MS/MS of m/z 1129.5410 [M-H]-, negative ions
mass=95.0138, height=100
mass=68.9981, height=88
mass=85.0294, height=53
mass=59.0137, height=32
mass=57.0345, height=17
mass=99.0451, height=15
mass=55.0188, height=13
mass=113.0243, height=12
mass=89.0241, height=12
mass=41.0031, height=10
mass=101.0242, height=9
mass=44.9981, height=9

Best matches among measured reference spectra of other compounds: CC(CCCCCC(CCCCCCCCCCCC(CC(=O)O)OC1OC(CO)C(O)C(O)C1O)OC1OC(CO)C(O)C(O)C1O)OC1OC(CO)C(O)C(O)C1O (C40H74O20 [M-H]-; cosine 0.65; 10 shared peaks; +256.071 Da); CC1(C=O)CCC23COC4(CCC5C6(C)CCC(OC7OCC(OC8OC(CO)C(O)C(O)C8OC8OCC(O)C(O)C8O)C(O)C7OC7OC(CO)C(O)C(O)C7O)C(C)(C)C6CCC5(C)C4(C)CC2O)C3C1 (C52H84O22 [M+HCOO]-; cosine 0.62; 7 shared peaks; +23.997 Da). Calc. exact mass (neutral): 1130.5509. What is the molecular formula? C55H86O24. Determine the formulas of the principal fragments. 113.0243 C5H5O3-; 99.0451 C5H7O2-; 95.0138 C5H3O2-; 85.0294 C4H5O2-; 68.9981 C3HO2-; 59.0137 C2H3O2-; 57.0345 C3H5O-; 55.0188 C3H3O-. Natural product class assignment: Terpenoids / Triterpenoids. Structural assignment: CC=C(C)C(=O)OC1C(O)C2(COC(C)=O)C(O)CC3(C)C(=CCC4C5(C)CCC(OC6OC(C(=O)O)C(OC7OC(CO)C(O)C(O)C7O)C(O)C6OC6OC(CO)C(O)C(O)C6O)C(C)(CO)C5CCC43C)C2CC1(C)C. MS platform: Orbitrap ID-X, MSn scans merged into one pseudo-MS2. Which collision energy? stepped or merged NCE 20/30/40/60.
